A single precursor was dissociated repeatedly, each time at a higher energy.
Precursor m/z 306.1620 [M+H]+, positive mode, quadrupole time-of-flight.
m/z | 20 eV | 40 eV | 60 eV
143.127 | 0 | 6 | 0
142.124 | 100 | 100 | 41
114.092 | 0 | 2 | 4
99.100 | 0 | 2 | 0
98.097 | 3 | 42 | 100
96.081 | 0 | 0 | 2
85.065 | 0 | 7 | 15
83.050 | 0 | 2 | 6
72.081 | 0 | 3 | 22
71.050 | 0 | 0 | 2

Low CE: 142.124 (C8H16NO+) most intense. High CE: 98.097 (C6H12N+) most intense.
1. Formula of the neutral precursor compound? C16H20FN3O2
2. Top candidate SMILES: CCN(Cc1nc(-c2ccccc2F)no1)CC1CCCO1
